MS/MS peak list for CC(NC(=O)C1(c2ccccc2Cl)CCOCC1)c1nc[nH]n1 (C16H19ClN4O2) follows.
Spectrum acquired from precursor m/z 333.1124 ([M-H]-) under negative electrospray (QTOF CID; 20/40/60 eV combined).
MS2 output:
94.0408[56] [C4H4N3-]
145.0641[4]
202.0874[100] [C12H12NO2-]
297.1381[8] [C16H17N4O2-]
318.1041[2] [C16H17ClN3O2-]
333.1117[83]
